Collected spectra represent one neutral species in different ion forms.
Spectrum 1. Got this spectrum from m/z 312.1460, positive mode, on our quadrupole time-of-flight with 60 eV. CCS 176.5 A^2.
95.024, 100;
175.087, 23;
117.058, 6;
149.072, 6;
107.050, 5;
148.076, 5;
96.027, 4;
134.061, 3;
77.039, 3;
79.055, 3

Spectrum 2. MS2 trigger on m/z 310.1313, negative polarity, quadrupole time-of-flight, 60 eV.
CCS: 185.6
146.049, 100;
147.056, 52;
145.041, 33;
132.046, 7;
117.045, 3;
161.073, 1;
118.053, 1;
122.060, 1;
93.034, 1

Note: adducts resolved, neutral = 311.1387 from 312.1460 as [M+H]+, 311.1386 from 310.1313 as [M-H]-.
1. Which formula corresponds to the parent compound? C16H17N5O2
2. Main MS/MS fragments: from the [M+H]+ precursor, 175.087 C10H11N2O+, 149.072 C8H9N2O+, 134.061 C8H8NO+, 95.024 C4H3N2O+
3. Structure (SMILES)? Cc1ccc2oc(N3CCN(C(=O)c4cn[nH]c4)CC3)nc2c1
